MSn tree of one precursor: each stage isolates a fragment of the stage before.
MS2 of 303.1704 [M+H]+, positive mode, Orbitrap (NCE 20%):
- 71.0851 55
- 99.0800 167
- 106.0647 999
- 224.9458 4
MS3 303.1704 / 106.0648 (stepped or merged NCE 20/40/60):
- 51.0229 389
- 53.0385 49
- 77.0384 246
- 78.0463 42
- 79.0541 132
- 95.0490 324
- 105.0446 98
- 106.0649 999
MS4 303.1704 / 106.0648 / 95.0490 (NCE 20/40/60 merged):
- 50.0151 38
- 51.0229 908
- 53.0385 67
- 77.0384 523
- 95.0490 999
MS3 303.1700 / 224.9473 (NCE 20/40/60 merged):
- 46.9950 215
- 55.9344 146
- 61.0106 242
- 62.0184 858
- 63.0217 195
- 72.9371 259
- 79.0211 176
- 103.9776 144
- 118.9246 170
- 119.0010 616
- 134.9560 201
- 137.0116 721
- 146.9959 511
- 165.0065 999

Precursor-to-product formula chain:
C17H23N2O3+, minus C10H15NO3 gives C7H8N+
Formula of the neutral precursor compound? C17H22N2O3. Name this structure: N-[(2,5-dioxopyrrolidin-1-yl)methyl]-N-phenylhexanamide. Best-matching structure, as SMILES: CCCCCC(=O)N(CN1C(=O)CCC1=O)c1ccccc1.
